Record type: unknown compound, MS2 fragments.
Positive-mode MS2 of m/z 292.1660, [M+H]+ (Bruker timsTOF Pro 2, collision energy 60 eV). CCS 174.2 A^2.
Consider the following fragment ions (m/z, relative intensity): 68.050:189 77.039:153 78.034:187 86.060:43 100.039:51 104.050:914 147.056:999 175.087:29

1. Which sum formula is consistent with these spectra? C15H21N3O3
2. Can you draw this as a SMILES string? COC1CN(C(=O)Nc2ccc(C3CCC3)cn2)CC1O
3. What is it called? rac-(3R,4R)-N-(5-cyclobutylpyridin-2-yl)-3-hydroxy-4-methoxypyrrolidine-1-carboxamide
